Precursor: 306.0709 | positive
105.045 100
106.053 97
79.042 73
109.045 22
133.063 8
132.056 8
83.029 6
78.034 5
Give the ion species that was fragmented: [M+H]+
Which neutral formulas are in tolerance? C14H12FN3O2S (+0.6 ppm), C10H12FN3O7 (-7.6 ppm), C12H16ClNO6 (-9.8 ppm); 58 CHNOPSFCl formulas within 10 ppm
Formula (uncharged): C14H12FN3O2S
Putative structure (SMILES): c12ccc(NS(=O)(=O)Cc3ccccc3F)cc1cn[nH]2
Instrument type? Bruker timsTOF Pro 2
Energy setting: 60 eV
CCS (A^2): 171.4
